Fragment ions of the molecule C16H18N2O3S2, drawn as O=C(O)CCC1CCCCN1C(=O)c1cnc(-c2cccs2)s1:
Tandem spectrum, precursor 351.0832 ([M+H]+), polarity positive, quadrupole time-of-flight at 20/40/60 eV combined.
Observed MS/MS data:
[67.055,0.03] [C5H7+]; [79.055,0.03] [C6H7+]; [81.070,0.04] [C6H9+]; [95.086,0.09] [C7H11+]; [122.006,0.07]; [123.081,0.05] [C8H11O+]; [138.092,0.10] [C8H12NO+]; [138.967,0.03]; [140.108,0.21] [C8H14NO+]; [165.979,0.80] [C7H4NS2+]; [166.087,0.04] [C9H12NO2+]; [167.974,0.08]; [167.994,0.12] [C7H6NS2+]; [193.973,0.80] [C8H4NOS2+]; [351.084,1.00] [C16H19N2O3S2+]
CCS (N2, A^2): 180.3
